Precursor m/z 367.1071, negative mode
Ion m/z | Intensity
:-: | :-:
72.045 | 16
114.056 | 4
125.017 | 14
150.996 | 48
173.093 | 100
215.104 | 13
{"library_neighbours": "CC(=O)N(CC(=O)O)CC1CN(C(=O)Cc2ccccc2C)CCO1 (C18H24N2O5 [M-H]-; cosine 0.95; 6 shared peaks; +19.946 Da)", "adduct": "[M-H]-", "formula": "C17H21ClN2O5", "groups": "carboxylic acid; amide; benzene ring; morpholine; aryl chloride", "smiles": "CC(=O)N(CC(=O)O)CC1CN(C(=O)Cc2cccc(Cl)c2)CCO1", "instrument": "Bruker timsTOF Pro 2", "collision_energy": "40 eV", "ccs": "183.0"}
